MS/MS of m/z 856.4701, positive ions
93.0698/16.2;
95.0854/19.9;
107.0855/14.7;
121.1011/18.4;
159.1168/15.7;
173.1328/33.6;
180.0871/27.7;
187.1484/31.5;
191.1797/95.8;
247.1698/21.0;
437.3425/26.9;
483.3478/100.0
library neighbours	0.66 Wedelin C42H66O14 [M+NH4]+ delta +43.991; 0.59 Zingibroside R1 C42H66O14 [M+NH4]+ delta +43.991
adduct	[M+NH4]+
formula	C43H66O16
np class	Terpenoids > Triterpenoids > Oleanane triterpenoids
groups	carboxylic acid; ester; alcohol; methoxy; glycoside
smiles	COC(=O)C1(C)CCC2(C(=O)OC3OC(CO)C(O)C(O)C3O)CCC3(C)C(=CCC4C5(C)CCC(OC6OC(C(=O)O)C(O)C(O)C6O)C(C)(C)C5CCC43C)C2C1
reported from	Talinum fruticosum, Chenopodium quinoa
instrument	Orbitrap ID-X, MSn scans merged into one pseudo-MS2
collision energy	NCE 15/20/40/60 merged
